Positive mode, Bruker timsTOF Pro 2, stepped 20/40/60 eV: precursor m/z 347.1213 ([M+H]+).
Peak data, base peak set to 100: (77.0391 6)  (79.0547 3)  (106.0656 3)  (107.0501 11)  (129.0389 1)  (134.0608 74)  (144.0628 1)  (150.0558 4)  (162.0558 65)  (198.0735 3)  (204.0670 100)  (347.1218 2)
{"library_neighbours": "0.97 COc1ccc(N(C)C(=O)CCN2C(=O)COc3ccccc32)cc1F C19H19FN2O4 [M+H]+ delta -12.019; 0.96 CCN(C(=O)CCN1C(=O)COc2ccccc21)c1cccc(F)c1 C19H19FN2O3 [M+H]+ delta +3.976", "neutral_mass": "346.1129", "formula": "C18H16F2N2O3", "precursor_ion": "C18H17F2N2O3+", "fragments": "204.0670 C11H10NO3+, 106.0656 C7H8N+, 79.0547 C6H7+, 77.0391 C6H5+", "rdbe": "11", "smiles": "CN(C(=O)CCN1C(=O)COc2ccccc21)c1c(F)cccc1F"}
